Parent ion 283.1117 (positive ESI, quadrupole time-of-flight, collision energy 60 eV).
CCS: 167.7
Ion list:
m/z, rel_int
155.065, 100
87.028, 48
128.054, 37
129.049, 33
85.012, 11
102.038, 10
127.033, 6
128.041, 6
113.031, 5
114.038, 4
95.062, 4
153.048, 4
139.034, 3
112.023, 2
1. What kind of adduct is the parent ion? [M+H]+
2. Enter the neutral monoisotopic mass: 282.1038
3. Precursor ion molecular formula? C13H19N2O3S+
4. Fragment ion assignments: 155.065 C7H11N2S+; 129.049 C5H9N2S+; 127.033 C5H7N2S+
5. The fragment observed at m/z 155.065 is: C7H11N2S+
6. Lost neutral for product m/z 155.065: C6H8O3
7. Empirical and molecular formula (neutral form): C13H18N2O3S
8. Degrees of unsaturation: 6
9. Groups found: ester; amide; thiazole
10. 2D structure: Cc1nc(NC(=O)C(C)OC(=O)C2CCC2)sc1C
11. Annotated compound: 1-[(4,5-dimethyl-1,3-thiazol-2-yl)carbamoyl]ethyl cyclobutanecarboxylate
